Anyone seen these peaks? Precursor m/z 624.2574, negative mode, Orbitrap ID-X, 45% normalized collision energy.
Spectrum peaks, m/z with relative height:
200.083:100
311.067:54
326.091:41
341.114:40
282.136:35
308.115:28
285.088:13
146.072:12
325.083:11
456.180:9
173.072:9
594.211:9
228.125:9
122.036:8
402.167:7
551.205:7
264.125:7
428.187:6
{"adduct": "[M-H]-", "formula": "C33H35N7O6", "precursor_ion": "C33H34N7O6-", "name": "CHMFL-BMX-078", "smiles": "C(=O)(C=C)Nc1cc(Nc2ncc(C(=O)Nc3cc(NC(=O)c4cc(OC)c(OC)c(OC)c4)ccc3C)c(NC)n2)ccc1C"}
